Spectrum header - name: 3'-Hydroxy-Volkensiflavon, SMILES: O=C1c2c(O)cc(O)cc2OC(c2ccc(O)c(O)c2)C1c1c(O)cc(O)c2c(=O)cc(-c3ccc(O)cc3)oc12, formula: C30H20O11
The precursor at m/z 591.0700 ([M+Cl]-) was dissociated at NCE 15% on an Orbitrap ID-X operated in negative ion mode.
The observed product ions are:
+++, >30%: 429.0598 / 555.0920 [C30H19O11-] | +, <5%: 403.0828 [C23H15O7-]
